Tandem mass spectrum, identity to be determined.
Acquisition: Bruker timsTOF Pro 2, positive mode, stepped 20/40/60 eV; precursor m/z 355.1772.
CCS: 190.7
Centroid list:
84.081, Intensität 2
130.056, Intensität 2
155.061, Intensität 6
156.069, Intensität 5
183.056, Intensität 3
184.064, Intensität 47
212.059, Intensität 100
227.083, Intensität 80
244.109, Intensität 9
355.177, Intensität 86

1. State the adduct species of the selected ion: [M+H]+
2. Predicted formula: C19H22N4O3
3. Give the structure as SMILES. c1ccc(OC)c(Nc2ncccc2C(=O)NC2CCCCNC2=O)c1
